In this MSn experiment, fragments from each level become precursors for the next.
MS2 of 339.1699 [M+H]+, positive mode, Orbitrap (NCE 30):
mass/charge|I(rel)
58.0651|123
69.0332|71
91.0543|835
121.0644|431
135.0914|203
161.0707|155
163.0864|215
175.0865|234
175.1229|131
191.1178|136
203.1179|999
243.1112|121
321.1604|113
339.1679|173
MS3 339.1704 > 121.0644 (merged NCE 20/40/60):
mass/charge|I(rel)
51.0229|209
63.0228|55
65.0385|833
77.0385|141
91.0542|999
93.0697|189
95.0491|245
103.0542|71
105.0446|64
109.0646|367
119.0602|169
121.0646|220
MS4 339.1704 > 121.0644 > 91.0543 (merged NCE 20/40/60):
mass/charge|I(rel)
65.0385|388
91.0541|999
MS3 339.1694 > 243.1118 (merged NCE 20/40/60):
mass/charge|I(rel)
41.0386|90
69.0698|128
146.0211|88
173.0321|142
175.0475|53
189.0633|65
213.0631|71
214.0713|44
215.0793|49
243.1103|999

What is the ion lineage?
C20H23N2O3+ -(C12H14N2O2)-> C8H9O+ -(CH2O)-> C7H7+
1. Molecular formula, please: C20H22N2O3
2. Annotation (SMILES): Cc1cccc(OCC(=O)Nc2cccc(NC(=O)C3CC3)c2C)c1
